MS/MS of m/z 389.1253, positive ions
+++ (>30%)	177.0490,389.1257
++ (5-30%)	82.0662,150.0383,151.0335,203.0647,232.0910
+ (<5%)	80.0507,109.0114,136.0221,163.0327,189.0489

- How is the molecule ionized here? [M+H]+
- Candidate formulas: C17H21FO9 (+2.7 ppm), C19H18F2N4OS (+2.8 ppm), C12H22ClFN4O7 (+4.9 ppm); 156 CHNOPSFCl formulas within 10 ppm
- Chemical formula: C19H18F2N4OS
- What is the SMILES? O=C(CN1CCN(c2nc3ccccc3s2)CC1)Nc1cc(F)cc(F)c1
- Instrument: Bruker timsTOF Pro 2
- Collision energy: stepped 20/40/60 eV
- CCS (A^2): 194.6
